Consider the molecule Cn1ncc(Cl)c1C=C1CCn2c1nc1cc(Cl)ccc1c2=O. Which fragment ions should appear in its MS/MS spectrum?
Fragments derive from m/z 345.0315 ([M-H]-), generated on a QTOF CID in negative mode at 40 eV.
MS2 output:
m=72.973 i=19
m=87.996 i=100
m=115.007 i=91 "C4H4ClN2-"
m=216.009 i=55
m=229.013 i=28
m=295.034 i=3
m=345.032 i=67 "C16H11Cl2N4O-"
Ion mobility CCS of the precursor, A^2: 174.7
